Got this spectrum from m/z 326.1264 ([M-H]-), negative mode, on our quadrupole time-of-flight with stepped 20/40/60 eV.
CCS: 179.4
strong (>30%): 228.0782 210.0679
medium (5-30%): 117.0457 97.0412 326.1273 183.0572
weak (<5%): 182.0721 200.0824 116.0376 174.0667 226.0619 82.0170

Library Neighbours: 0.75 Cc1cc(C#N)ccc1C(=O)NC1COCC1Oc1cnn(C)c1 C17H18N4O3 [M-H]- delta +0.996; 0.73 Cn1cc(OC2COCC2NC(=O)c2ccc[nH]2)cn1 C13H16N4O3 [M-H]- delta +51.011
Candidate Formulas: C16H17N5O3 (+1.6 ppm), C9H22N5O6P (+8.9 ppm), C14H16F3N5O (+9.1 ppm); 41 CHNOPSFCl formulas within 10 ppm
Formula: C16H17N5O3
Fragments: 228.0782 C12H10N3O2-; 210.0679 C12H8N3O-; 183.0572 C11H7N2O-; 182.0721 C11H8N3-; 117.0457 C7H5N2-; 97.0412 C4H5N2O-
Rdbe: 11
Groups: amide; alcohol; benzene ring; pyrrolidine; pyrazole
Smiles: OC1CN(C(=O)c2cccc3cn[nH]c23)CC1Oc1cnn(C)c1
